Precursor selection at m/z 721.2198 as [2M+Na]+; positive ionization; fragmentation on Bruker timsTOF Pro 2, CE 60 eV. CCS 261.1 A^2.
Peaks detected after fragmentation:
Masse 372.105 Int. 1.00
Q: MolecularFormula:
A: C16H14F3N5O
Q: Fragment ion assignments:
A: 372.105 C16H14F3N5NaO+
